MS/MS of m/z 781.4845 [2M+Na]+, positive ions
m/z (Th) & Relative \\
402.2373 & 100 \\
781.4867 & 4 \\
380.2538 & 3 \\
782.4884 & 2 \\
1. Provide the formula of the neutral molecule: C20H33N3O4
2. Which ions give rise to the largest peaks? 402.2373 C20H33N3NaO4+
3. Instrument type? Bruker timsTOF Pro 2
4. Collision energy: 20 eV
5. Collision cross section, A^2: 272.4
